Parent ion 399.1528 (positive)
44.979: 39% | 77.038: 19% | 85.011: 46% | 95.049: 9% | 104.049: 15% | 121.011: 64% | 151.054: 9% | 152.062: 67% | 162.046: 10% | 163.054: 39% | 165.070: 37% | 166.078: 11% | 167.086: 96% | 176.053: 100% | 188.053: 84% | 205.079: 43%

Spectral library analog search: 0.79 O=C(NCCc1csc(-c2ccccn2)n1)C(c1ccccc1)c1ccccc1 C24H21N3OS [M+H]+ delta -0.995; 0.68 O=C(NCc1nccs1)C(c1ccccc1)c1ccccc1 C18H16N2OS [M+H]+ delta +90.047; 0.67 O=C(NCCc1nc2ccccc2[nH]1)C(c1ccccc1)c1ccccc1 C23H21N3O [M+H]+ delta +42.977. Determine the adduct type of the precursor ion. [M+H]+. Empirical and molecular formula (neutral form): C25H22N2OS. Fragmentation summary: 205.079 C11H13N2S+, 188.053 C11H10NS+, 176.053 C10H10NS+, 167.086 C13H11+, 165.070 C13H9+. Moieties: amide, benzene ring, thiazole. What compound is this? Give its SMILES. O=C(NCCc1csc(-c2ccccc2)n1)C(c1ccccc1)c1ccccc1. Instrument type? Orbitrap ID-X, MSn scans merged into one pseudo-MS2. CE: NCE 20/30/40/60 merged.
